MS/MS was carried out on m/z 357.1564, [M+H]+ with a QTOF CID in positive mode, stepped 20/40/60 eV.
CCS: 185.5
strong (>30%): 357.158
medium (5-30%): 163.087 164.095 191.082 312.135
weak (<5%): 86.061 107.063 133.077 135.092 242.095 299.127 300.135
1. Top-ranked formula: C18H20N4O4
2. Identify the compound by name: N-[4-(carbamoylmethoxy)phenyl]-5-(morpholin-4-yl)pyridine-3-carboxamide
3. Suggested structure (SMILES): NC(=O)COc1ccc(NC(=O)c2cncc(N3CCOCC3)c2)cc1
